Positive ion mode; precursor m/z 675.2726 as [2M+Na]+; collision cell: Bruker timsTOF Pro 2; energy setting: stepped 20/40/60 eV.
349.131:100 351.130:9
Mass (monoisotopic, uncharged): 326.1413. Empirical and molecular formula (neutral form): C14H22N4O3S. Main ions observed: 349.131 C14H22N4NaO3S+.
